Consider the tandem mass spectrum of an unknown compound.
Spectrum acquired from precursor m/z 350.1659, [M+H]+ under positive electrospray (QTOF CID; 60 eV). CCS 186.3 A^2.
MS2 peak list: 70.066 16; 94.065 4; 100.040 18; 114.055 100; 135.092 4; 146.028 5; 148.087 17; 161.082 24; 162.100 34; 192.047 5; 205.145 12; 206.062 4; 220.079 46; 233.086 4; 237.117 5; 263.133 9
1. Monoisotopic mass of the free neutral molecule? 349.1572
2. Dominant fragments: 263.133 C13H19N4S+; 237.117 C11H17N4S+; 205.145 C11H17N4+; 161.082 C8H9N4+; 146.028 C5H8NO2S+; 114.055 C5H8NO2+; 100.040 C4H6NO2+; 70.066 C4H8N+
3. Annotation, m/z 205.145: C11H17N4+
4. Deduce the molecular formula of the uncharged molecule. C16H23N5O2S
5. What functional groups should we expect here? carbamate; thioether; pyrimidine
6. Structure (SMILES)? CCCCc1c(C)nc2nc(SCCN3CCOC3=O)nn2c1C
